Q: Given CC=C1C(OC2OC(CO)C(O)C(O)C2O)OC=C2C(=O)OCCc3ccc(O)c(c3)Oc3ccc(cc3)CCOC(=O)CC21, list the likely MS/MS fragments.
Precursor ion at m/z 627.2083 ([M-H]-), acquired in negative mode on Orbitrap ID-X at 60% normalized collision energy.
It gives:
MZ | 59.014 | 69.034 | 95.050 | 111.009 | 113.024 | 139.003 | 139.040 | 255.102
I(rel) | 22 | 100 | 64 | 71 | 32 | 69 | 45 | 30
